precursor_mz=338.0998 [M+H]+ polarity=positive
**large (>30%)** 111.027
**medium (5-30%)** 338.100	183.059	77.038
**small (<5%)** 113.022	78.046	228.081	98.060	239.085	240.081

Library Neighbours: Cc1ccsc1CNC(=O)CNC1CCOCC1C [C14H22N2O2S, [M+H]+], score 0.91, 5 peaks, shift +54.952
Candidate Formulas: C15H19N3O2S2 (+1.9 ppm), C10H19F3NO6P (+6.9 ppm), C10H17F2N7S2 (-8.8 ppm); 82 CHNOPSFCl formulas within 10 ppm
Formula: C15H19N3O2S2
Smiles: Cc1ccc(CNC(=O)CN2CCOC(c3nccs3)C2)s1
Instrument: Bruker timsTOF Pro 2
Collision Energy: 20/40/60 eV combined
Ccs: 179.7
